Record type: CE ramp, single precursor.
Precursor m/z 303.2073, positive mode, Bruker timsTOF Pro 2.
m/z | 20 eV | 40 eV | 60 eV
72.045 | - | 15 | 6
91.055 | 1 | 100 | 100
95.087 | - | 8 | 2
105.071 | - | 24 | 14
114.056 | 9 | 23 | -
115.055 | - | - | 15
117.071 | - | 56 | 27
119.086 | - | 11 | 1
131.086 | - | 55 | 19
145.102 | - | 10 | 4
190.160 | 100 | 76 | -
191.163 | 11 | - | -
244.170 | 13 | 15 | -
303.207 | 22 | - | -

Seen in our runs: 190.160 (C13H20N+) tops the low-energy scan, 91.055 (C7H7+) tops the high-energy scan.
Q: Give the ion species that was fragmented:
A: [M+H]+
Q: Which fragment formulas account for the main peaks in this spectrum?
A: 244.170 C16H22NO+; 190.160 C13H20N+; 145.102 C11H13+; 131.086 C10H11+; 119.086 C9H11+; 117.071 C9H9+; 115.055 C9H7+; 114.056 C5H8NO2+
Q: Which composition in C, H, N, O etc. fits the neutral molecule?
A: C18H26N2O2
Q: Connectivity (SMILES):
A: CCC(c1ccccc1)C1CCCN1C(=O)CCNC(C)=O
